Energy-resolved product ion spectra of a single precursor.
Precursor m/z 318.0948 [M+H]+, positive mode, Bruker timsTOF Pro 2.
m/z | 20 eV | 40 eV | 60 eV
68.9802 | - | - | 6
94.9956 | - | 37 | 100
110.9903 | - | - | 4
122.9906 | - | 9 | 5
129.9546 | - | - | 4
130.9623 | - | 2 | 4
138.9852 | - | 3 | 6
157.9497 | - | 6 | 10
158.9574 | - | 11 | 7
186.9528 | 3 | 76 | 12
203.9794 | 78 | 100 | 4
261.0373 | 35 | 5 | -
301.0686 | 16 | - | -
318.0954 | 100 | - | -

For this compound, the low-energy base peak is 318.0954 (C12H20N3O3S2+) and the high-energy base peak is 94.9956 (C5H3S+).
1. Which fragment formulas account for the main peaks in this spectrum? 301.0686 C12H17N2O3S2+; 261.0373 C9H13N2O3S2+; 203.9794 C6H6NO3S2+; 186.9528 C6H3O3S2+; 158.9574 C5H3O2S2+; 94.9956 C5H3S+
2. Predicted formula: C12H19N3O3S2
3. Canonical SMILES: Cc1sc(C(=O)N2CC(C)NC(C)C2)cc1S(N)(=O)=O
